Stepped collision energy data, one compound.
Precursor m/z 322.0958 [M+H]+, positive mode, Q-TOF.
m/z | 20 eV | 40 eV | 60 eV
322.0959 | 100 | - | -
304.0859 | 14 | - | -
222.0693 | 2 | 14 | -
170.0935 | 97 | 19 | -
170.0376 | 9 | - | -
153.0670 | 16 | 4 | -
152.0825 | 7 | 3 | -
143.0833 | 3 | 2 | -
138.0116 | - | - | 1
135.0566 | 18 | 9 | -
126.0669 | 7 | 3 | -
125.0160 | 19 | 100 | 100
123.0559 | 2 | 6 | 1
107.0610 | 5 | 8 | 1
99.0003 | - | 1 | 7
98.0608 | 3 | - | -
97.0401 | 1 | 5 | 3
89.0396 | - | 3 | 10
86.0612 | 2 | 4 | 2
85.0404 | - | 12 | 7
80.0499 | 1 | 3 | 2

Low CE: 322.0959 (C15H17ClN3O3+) most intense. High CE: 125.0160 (C7H6Cl+) most intense.
1. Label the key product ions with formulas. 304.0859 C15H15ClN3O2+, 222.0693 C12H13ClNO+, 170.0935 C7H12N3O2+, 125.0160 C7H6Cl+, 85.0404 C3H5N2O+
2. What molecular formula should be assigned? C15H16ClN3O3
3. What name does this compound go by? 2-(3-chlorophenyl)-N-[(3S,4S)-4-(1H-pyrazol-4-yloxy)oxolan-3-yl]acetamide
4. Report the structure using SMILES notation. O=C(Cc1cccc(Cl)c1)NC1COCC1Oc1cn[nH]c1
